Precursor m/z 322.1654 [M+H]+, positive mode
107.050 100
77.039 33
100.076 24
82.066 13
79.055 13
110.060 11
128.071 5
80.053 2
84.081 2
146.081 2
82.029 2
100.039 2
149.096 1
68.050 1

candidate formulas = C17H23NO5 (+1.6 ppm), C11H24N5O4P (+4.8 ppm), C17H24ClN3O (-8.3 ppm); 28 CHNOPSFCl formulas within 10 ppm
formula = C17H23NO5
fragments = 107.050 C7H7O+; 100.076 C5H10NO+; 82.066 C5H8N+; 79.055 C6H7+; 77.039 C6H5+
diagnostic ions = 84.081 = tetrahydropyridinium (piperidine type), 77.039 = phenyl
groups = carboxylic acid, amide, alcohol, benzene ring, piperidine
smiles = CC(C)Oc1cccc(CC(=O)N2CCCC(O)(C(=O)O)C2)c1
instrument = Bruker timsTOF Pro 2
collision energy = 60 eV
ccs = 181.5
